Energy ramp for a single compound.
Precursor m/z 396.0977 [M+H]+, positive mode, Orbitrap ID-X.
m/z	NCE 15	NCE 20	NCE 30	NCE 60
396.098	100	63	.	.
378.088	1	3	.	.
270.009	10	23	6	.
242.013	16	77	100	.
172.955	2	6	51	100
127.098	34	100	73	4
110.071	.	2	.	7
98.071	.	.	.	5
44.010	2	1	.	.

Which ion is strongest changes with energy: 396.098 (C17H20Cl2N5O2+) at the low end, 172.955 (C7H3Cl2O+) at the high end.
Major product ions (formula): 270.009 C12H10Cl2NO2+; 242.013 C11H10Cl2NO+; 172.955 C7H3Cl2O+; 127.098 C5H11N4+
Which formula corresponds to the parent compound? C17H19Cl2N5O2
Which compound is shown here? 1-(2,5-dichlorobenzoyl)-N-[(4,5-dimethyl-4H-1,2,4-triazol-3-yl)methyl]pyrrolidine-2-carboxamide
Compound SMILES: Cc1nnc(CNC(=O)C2CCCN2C(=O)c2cc(Cl)ccc2Cl)n1C
